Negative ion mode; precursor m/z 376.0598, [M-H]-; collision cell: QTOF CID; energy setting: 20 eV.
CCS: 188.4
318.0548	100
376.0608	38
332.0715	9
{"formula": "C18H16ClNO6", "fragments": "332.0715 C17H15ClNO4-, 318.0548 C16H13ClNO4-", "neutral_losses": "CO2 (carbon dioxide) to 332.0715", "smiles": "c1ccc(CNC(=O)c2cc(Cl)c3c(c2)OCCO3)cc1OCC(=O)O"}
